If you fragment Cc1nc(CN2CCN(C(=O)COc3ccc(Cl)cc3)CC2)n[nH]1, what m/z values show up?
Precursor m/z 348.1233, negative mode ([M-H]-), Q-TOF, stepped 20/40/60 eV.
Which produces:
95.0492  25 <C6H7O->, 126.0109  7, 126.9960  88 <C6H4ClO->, 137.0820  3 <C6H9N4->, 180.1260  74 <C8H14N5->, 184.0174  4 <C8H7ClNO2->, 195.0697  10 <C10H12ClN2->, 290.1188  4 <C14H17ClN5->, 348.1241  100 <C16H19ClN5O2->
Collision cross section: 182.6
